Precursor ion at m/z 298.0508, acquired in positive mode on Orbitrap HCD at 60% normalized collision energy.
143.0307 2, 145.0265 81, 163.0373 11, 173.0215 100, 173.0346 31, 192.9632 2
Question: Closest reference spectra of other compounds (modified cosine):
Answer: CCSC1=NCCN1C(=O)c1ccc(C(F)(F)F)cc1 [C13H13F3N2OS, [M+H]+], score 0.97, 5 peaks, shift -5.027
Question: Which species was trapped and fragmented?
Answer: [M+H-H2O]+
Question: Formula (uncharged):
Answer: C14H12F3NO2S
Question: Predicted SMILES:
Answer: O=C(NCC(O)c1cccs1)c1cccc(C(F)(F)F)c1
